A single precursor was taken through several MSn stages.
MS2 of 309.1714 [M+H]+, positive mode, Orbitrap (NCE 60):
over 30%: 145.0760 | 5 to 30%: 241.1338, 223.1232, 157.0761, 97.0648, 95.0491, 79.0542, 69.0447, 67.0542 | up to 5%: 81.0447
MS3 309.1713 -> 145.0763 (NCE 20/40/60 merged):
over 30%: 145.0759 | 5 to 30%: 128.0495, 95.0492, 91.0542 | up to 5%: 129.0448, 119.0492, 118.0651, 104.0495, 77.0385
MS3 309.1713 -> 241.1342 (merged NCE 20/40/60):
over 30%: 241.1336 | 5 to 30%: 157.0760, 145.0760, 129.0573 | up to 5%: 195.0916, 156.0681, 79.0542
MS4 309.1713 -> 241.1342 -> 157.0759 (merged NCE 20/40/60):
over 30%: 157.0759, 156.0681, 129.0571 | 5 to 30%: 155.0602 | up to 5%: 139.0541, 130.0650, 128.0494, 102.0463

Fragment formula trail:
C18H21N4O+ -(C9H12N2O)-> C9H9N2+
C18H21N4O+ -(C3H4N2)-> C15H17N2O+ -(C5H8O)-> C10H9N2+
formula: C18H20N4O
smiles: c1ccc2nccc(NC3CC(Cn4cccn4)CC3O)c2c1
